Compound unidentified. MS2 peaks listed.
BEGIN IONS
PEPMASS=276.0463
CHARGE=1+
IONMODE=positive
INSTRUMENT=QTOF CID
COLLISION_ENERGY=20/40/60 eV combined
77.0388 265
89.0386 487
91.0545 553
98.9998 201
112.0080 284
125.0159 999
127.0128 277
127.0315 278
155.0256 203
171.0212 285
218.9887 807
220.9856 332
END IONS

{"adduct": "[M+H-H2O]+", "neutral_mass": "293.0489", "formula": "C11H16ClNO4S", "smiles": "COc1cc(C)c(Cl)cc1S(=O)(=O)NCC(C)O", "name": "5-chloro-N-(2-hydroxypropyl)-2-methoxy-4-methylbenzene-1-sulfonamide"}
